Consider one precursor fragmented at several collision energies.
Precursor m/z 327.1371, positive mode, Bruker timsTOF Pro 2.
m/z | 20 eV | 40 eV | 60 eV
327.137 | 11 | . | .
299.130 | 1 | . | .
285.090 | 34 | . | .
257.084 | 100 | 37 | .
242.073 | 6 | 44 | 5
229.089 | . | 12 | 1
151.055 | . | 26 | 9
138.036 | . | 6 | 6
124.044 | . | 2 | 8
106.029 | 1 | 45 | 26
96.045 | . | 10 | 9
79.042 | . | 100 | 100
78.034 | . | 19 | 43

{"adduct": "[M+H]+", "fragments": "285.090 C13H10FN6O+, 106.029 C6H4NO+, 78.034 C5H4N+", "formula": "C16H15FN6O", "smiles": "c1c(NC(=O)c2ccncc2)ccc(-c2nnnn2C(C)C)c1F", "name": "N-{3-fluoro-4-[1-(propan-2-yl)-1H-1,2,3,4-tetrazol-5-yl]phenyl}pyridine-4-carboxamide"}
